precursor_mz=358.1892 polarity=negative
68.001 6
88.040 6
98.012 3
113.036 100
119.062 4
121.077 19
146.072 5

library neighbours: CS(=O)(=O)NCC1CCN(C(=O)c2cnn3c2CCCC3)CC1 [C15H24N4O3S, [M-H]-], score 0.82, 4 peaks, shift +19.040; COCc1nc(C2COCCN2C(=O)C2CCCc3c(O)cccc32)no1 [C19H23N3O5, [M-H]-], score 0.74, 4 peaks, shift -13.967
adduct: [M-H]-
formula: C18H25N5O3
smiles: COCc1nc(C2CCCCCN2C(=O)c2[nH]nc3c2CCCC3)no1
instrument: Bruker timsTOF Pro 2
collision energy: 60 eV
ccs: 192.0
